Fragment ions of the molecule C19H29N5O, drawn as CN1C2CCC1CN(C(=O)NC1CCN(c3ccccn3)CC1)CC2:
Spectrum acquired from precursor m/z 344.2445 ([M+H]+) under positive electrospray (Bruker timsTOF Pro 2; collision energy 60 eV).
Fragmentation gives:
107.0610 (100, C6H7N2+), 133.0769 (68, C8H9N2+), 141.1393 (38, C8H17N2+), 161.1079 (24, C10H13N2+), 204.1137 (23, C11H14N3O+), 113.1081 (20, C6H13N2+), 98.0969 (16, C6H12N+), 78.0346 (15, C5H4N+), 96.0818 (12, C6H10N+), 159.0927 (11, C10H11N2+), 111.0559 (9, C5H7N2O+), 167.1187 (7, C9H15N2O+), 81.0705 (6, C6H9+), 132.0684 (5, C8H8N2+), 113.0719 (5, C5H9N2O+), 112.1129 (5, C7H14N+)
Collision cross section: 189.0
